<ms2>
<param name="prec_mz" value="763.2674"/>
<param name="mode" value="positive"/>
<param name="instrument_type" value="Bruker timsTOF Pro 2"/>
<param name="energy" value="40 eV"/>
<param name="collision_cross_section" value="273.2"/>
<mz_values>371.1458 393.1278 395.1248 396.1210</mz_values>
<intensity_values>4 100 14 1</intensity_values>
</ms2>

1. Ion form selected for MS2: [2M+Na]+
2. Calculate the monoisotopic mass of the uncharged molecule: 370.1385
3. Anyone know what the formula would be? C17H26N2O3S2
